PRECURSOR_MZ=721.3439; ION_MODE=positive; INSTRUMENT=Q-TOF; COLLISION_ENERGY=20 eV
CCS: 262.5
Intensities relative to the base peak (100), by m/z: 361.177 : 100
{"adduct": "[2M+H]+", "neutral_mass": "360.1685", "formula": "C19H24N2O5", "precursor_ion": "C38H49N4O10+", "fragments": "361.177 C19H25N2O5+"}
